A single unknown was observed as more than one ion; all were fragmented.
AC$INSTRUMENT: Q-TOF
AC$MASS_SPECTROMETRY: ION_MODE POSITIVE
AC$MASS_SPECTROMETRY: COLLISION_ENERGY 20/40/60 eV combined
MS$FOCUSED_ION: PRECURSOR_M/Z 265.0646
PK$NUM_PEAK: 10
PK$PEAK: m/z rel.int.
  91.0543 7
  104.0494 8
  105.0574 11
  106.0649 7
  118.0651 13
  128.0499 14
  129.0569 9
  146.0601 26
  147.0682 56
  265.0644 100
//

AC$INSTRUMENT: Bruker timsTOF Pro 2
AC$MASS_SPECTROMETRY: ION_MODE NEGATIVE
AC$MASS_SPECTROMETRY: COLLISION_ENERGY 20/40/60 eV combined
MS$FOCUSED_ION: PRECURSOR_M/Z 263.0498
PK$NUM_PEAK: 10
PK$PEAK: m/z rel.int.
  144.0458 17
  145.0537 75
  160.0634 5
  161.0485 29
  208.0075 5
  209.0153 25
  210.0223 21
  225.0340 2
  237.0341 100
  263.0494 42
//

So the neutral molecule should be 264.0573 from 265.0646 as [M+H]+, 264.0571 from 263.0498 as [M-H]-.
Q: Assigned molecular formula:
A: C12H12N2O3S
Q: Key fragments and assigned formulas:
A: from the [M-H]- precursor, 237.0341 C10H9N2O3S-; 210.0223 C9H8NO3S-; 209.0153 C9H7NO3S-; 145.0537 C9H7NO-; 144.0458 C9H6NO-
Q: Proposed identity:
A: 2-oxo-N-(prop-2-yn-1-yl)-1,2,3,4-tetrahydroquinoline-6-sulfonamide
Q: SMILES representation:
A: C1CC(=O)Nc2ccc(S(=O)(=O)NCC#C)cc21
